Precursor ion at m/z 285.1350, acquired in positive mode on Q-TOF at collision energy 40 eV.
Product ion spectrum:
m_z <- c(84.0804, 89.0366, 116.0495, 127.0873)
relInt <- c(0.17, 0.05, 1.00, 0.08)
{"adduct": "[M+H-CH3OH]+", "candidate_formulas": "C16H20N4O3 (+1.3 ppm), C13H26F2O4S (+6.2 ppm), C10H25ClN4O5 (+8.2 ppm); 37 CHNOPSFCl formulas within 10 ppm", "formula": "C16H20N4O3", "precursor_ion": "C15H17N4O2+", "fragments": "127.0873 C6H11N2O+; 116.0495 C8H6N+; 89.0366 C7H5+; 84.0804 C5H10N+", "diagnostic_ions": "84.0804 = tetrahydropyridinium (piperidine type)", "rdbe": "9", "smiles": "COC(=O)N1CCCC(NC(=O)NCc2ccc(C#N)cc2)C1", "name": "methyl 3-({[(4-cyanophenyl)methyl]carbamoyl}amino)piperidine-1-carboxylate"}
